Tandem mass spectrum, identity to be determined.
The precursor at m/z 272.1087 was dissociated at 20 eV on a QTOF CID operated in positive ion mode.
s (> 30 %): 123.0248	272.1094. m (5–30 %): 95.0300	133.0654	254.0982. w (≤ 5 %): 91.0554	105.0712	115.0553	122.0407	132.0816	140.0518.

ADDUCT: [M+H]+
FORMULA: C16H14FNO2
SMILES: c1ccccc1C1(NC(=O)c2cccc(F)c2)COC1
